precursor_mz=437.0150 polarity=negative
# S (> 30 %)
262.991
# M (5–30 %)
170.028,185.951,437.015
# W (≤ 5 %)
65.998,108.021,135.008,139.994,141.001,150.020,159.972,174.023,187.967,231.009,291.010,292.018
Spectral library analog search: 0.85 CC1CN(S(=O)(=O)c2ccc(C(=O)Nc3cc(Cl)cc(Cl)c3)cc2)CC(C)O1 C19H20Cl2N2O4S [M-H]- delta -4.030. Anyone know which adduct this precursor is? [M-H]-. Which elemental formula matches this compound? C19H16Cl2N2O4S. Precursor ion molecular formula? C19H15Cl2N2O4S-. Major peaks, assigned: 187.967 C7H4Cl2NO-, 185.951 C7H2Cl2NO-, 174.023 C6H8NO3S-, 170.028 C7H8NO2S-. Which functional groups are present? amide; sulfonamide; benzene ring; furan; aryl chloride. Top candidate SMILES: CN(Cc1ccco1)S(=O)(=O)c1ccc(C(=O)Nc2cc(Cl)ccc2Cl)cc1. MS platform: Orbitrap ID-X. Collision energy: NCE 45.
